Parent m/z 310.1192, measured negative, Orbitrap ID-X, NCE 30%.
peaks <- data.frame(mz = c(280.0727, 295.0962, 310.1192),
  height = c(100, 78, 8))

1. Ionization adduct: [M-H]-
2. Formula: C17H17N3O3
3. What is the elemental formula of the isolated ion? C17H16N3O3-
4. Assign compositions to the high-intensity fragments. 295.0962 C16H13N3O3-; 280.0727 C15H10N3O3-
5. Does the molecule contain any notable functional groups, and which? methoxy; aniline nitrogen; benzene ring; pyrimidine
6. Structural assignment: c1ccc2ncnc(Nc3cc(OC)c(OC)c(OC)c3)c2c1
